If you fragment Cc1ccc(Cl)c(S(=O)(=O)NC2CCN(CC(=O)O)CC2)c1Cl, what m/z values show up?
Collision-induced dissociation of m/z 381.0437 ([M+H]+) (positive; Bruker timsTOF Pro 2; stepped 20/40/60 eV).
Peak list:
# mass/charge,RelativeIntensity
142.087,100
381.044,70
88.039,28
96.081,25
114.092,11
114.055,10
111.092,9
Collision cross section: 178.5
